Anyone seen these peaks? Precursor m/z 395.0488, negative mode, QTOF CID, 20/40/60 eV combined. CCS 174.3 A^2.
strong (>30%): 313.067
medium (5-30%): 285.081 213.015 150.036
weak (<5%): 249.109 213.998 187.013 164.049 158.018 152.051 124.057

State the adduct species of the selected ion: [M+HCOO]-. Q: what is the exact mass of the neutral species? 350.0503. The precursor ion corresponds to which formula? C14H17ClFN2O6S-. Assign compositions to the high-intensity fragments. 313.067 C13H14FN2O4S-. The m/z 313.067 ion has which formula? C13H14FN2O4S-. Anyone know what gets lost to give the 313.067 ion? CH3ClO2. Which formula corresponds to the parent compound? C13H16ClFN2O4S. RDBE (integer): 6. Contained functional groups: amide; sulfonamide; benzene ring; morpholine; aryl fluoride; aryl chloride. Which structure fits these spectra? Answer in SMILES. Cc1cc(S(=O)(=O)N2CCOC(C)C2C(N)=O)c(Cl)cc1F. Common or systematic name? (2R,3S)-4-(2-chloro-4-fluoro-5-methylbenzenesulfonyl)-2-methylmorpholine-3-carboxamide.
